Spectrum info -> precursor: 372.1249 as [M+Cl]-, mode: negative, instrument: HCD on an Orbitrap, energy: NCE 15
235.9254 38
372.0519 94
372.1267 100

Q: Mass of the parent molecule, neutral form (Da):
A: 337.1557
Q: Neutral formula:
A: C17H24ClN3O2
Q: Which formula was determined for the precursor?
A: C17H24Cl2N3O2-
